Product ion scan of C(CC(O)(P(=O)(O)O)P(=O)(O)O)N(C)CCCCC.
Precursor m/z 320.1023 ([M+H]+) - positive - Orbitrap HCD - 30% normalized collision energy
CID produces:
{"ions": [[58.065, 0.08, "C3H8N+"], [114.128, 0.56, "C7H16N+"], [134.060, 0.05], [142.159, 0.13, "C9H20N+"], [156.138, 0.08, "C9H18NO+"], [158.154, 0.12, "C9H20NO+"], [222.125, 0.06, "C9H21NO3P+"], [238.121, 1.00, "C9H21NO4P+"]]}
